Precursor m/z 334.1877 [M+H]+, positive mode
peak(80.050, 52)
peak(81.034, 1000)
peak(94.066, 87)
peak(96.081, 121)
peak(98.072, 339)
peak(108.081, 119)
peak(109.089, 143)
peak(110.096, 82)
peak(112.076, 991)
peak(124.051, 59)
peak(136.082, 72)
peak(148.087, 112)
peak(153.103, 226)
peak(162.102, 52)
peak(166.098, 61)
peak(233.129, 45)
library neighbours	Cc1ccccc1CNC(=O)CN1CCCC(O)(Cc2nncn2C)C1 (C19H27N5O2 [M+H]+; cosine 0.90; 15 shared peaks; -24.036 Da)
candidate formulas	C8H25ClFN9O2 (+0.1 ppm), C16H23N5O3 (+1.0 ppm), C15H27NO7 (+5.0 ppm), C16H28FNO3S (+9.1 ppm); 22 CHNOPSFCl formulas within 10 ppm
formula	C16H23N5O3
precursor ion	C16H24N5O3+
fragments	153.103 C8H13N2O+; 112.076 C6H10NO+; 109.089 C7H11N+; 98.072 C4H8N3+; 81.034 C5H5O+
rdbe	8
name	N-[(furan-2-yl)methyl]-2-{3-hydroxy-3-[(4-methyl-4H-1,2,4-triazol-3-yl)methyl]piperidin-1-yl}acetamide
smiles	Cn1cnnc1CC1(O)CCCN(CC(=O)NCc2ccco2)C1
instrument	Bruker timsTOF Pro 2
collision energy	60 eV
ccs	178.7
